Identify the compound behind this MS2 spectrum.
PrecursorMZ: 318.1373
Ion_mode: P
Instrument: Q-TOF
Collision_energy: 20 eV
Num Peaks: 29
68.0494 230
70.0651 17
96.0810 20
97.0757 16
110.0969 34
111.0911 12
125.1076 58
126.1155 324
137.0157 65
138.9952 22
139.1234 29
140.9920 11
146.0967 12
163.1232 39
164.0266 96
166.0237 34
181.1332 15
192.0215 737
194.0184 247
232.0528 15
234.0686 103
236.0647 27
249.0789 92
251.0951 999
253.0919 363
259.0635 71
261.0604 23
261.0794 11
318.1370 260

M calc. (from [M+H]+): 318.1373 - 1.0073 = 317.1300 Da
Tolerance 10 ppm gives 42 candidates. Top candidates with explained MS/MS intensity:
C12H17F2N5O3 +0.2 ppm, 77%
C17H20ClN3O +1.7 ppm, 81%
C16H20N3O2P +2.2 ppm, 81%
C15H16FN5O2 +3.8 ppm, 80%
Fragment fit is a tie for C17H20ClN3O and C16H20N3O2P. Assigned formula C17H20ClN3O (+1.7 ppm, RDBE 9).
Assigned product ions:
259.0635 C14H12ClN2O+, loss of C3H9N
249.0789 C13H14ClN2O+, loss of C4H7N
192.0215 C10H7ClNO+, loss of C7H14N2
164.0266 C9H7ClN+, loss of C8H14N2O
163.1232 C10H15N2+, loss of C7H6ClNO
126.1155 C7H14N2+, loss of C10H7ClNO
125.1076 C7H13N2+, loss of C10H8ClNO
110.0969 C7H12N+, loss of C10H9ClN2O
68.0494 C4H6N+, loss of C13H15ClN2O
Suggested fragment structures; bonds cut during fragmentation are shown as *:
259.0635 *C(*)N(Cc1coc(-c2cccc(Cl)c2)n1)C1CC1
249.0789 *N(Cc1coc(-c2cccc(Cl)c2)n1)C1CC1
192.0215 *Cc1coc(-c2cccc(Cl)c2)n1
126.1155 *N(C1CC1)C1CCNC1
ID: Clc1cccc(-c2nc(CN(C3CC3)C3CCNC3)co2)c1  FORMULA: C17H20ClN3O
